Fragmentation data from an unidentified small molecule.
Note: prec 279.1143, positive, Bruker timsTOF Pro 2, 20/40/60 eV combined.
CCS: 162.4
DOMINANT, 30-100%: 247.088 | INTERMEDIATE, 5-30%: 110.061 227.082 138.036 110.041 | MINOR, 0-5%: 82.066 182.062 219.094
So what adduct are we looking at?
[M+H]+
Neutral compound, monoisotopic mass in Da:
278.1067
Assign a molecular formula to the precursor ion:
C14H16FN2O3+
Q: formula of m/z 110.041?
C6H5FN+
Suggest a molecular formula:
C14H15FN2O3
Anyone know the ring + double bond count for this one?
8
Give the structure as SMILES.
COC(=O)c1ccc(F)c(NCc2c(C)noc2C)c1
